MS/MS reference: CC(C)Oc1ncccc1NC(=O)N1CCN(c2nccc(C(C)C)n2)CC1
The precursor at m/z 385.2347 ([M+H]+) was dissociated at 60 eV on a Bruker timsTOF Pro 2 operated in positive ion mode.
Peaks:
164.119 (100, C9H14N3+), 137.035 (82, C6H5N2O2+), 149.095 (42), 119.024 (26, C6H3N2O+), 148.088 (15, C8H10N3+), 109.040 (15, C5H5N2O+), 191.130 (13, C10H15N4+), 175.108 (12), 190.135 (12, C11H16N3+), 91.029 (12, C5H3N2+), 174.104 (11, C10H12N3+), 81.045 (11, C4H5N2+), 134.072 (7, C7H8N3+), 138.103 (6, C7H12N3+), 160.087 (6, C9H10N3+), 162.103 (5, C9H12N3+)
